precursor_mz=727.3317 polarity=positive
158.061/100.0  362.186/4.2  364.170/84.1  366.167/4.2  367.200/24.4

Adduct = [2M+H]+
Formula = C18H25N3O3S
Precursor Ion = C36H51N6O6S2+
Fragments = 158.061 C10H8NO+
Rdbe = 8
Smiles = CCN(C1CCN(C(=O)c2cccc3c2ccn3C)CC1)S(C)(=O)=O
Instrument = Bruker timsTOF Pro 2
Collision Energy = 40 eV
Ccs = 261.8
